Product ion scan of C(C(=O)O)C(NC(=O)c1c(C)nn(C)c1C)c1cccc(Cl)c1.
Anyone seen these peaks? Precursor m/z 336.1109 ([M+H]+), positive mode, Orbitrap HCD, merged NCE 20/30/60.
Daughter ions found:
mz:137.071 ab:100,
mz:336.111 ab:38,
mz:111.092 ab:35,
mz:113.016 ab:7,
mz:56.050 ab:6,
mz:276.090 ab:6,
mz:141.011 ab:5,
mz:110.084 ab:4,
mz:70.065 ab:4,
mz:154.098 ab:3,
mz:95.049 ab:3,
mz:68.050 ab:3
